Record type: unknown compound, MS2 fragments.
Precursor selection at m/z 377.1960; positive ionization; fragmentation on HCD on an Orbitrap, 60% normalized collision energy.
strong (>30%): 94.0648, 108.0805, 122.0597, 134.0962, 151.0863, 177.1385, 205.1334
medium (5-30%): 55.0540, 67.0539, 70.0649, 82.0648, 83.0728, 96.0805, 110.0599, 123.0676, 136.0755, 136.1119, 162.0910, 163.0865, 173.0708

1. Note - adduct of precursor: [M+H]+
2. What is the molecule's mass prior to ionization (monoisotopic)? 376.1899
3. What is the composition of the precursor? C22H25N4O2+
4. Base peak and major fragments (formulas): 205.1334 C12H17N2O+, 177.1385 C11H17N2+, 151.0863 C8H11N2O+, 122.0597 C7H8NO+, 94.0648 C6H8N+
5. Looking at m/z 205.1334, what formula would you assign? C12H17N2O+
6. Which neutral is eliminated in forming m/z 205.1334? C10H8N2O
7. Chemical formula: C22H24N4O2
8. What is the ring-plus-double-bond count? 13
9. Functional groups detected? tertiary amine, benzene ring, pyridine, piperidine
10. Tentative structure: Cn1ccc(CN2CCC(n3nc(-c4ccccc4)ccc3=O)CC2)cc1=O
